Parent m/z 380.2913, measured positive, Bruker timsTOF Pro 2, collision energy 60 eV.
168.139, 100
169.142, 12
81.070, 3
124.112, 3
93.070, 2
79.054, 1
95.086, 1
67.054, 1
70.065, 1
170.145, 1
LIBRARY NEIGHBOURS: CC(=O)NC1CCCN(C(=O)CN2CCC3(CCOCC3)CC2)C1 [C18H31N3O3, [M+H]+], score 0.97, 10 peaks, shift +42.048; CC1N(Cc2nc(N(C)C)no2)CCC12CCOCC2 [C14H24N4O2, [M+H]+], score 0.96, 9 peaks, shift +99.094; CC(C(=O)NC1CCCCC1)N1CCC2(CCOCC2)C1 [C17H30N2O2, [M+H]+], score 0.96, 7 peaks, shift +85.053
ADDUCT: [M+H]+
FORMULA: C21H37N3O3
FRAGMENTS: 168.139 C10H18NO+
GROUPS: amide, tertiary amine, piperidine
SMILES: CC(C)N(C)C(=O)C1CCN(C(=O)CN2CCC3(CCOCC3)CC2)CC1
